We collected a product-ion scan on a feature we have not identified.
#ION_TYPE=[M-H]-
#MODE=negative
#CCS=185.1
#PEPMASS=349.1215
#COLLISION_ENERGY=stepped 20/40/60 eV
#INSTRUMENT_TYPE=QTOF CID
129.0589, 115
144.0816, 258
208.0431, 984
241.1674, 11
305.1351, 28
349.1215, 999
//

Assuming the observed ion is [M-H]-, M is 349.1215 + 1.0073 = 350.1288 Da.
The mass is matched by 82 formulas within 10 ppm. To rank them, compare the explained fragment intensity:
C11H23N6O3PS -0.6 ppm, 100%
C12H23ClN6O2S -1.1 ppm, 100%
C13H24ClN4O3P +3.8 ppm, 100%
C17H22N2O4S -3.6 ppm, 99%
In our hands C17H22N2O4S and C11H23N6O3PS covered the product ions equally; we went with C17H22N2O4S (-3.6 ppm, RDBE 8).
Sub-formulas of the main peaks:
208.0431 C10H10NO2S-, loss of C7H11NO2
144.0816 C10H10N-, loss of C7H11NO4S
129.0589 C9H7N-, loss of C8H14NO4S
Bond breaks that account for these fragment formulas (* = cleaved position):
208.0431 *S(=O)(=O)c1c(C)n(C)c2ccccc12
144.0816 *c1c(C)n(C)c2ccccc12
Spectrum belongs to 1-[(1,2-dimethyl-1H-indol-3-yl)sulfonyl]-3-methylpiperidine-2-carboxylic acid (C17H22N2O4S); structure given as c12ccccc1c(S(=O)(=O)N1CCCC(C)C1C(=O)O)c(C)n2C.
